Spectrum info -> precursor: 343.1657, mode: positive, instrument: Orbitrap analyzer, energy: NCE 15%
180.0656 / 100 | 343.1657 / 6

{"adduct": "[M+H]+", "formula": "C19H22N2O4", "smiles": "c1c(OC)c(=O)cc(C)n1CC(=O)N1CCOC(c2ccccc2)C1"}
